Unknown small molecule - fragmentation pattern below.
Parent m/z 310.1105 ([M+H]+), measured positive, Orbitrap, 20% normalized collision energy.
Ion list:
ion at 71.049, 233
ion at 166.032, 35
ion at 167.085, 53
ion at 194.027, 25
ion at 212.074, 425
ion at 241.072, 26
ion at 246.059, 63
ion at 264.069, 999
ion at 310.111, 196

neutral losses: C2H6O (ethanol) to 264.069
formula: C15H19NO4S
smiles: C1(C(=O)Nc2sc3c(c2C(=O)OCC)CCC3)CCCO1
name: ethyl 2-(oxolane-2-carbonylamino)-5,6-dihydro-4H-cyclopenta[b]thiophene-3-carboxylate
